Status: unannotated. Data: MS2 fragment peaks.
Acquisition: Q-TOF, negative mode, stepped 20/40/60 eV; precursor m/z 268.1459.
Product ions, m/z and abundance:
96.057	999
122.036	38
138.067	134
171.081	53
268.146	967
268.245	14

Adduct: [M-H]-
Which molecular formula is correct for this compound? C16H19N3O
What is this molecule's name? N-(3-methyl-1H-pyrazol-5-yl)-2-(1,2,3,4-tetrahydronaphthalen-2-yl)acetamide
Which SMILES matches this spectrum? Cc1cc(NC(=O)CC2CCc3ccccc3C2)[nH]n1
